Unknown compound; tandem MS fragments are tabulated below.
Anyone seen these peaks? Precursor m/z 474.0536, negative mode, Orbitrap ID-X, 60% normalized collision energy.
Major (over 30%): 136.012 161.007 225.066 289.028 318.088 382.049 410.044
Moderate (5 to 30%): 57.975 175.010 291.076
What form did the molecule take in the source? [M+Cl]-. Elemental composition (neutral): C21H17N3O6S. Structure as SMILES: CN1C(=O)c2cc(S(=O)(=O)Nc3ccc4c(c3)OCCO4)ccc2Oc2cccnc21.
